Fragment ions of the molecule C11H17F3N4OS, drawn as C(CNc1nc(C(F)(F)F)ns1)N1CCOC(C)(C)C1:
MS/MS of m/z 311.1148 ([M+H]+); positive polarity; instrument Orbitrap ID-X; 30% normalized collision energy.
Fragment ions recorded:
196.0151 100 C5H5F3N3S+
239.0574 71 C7H10F3N4S+
311.1149 30 C11H18F3N4OS+
116.1070 26 C6H14NO+
142.1227 8 C8H16NO+
250.0621 4 C9H11F3N3S+
88.0756 3 C4H10NO+
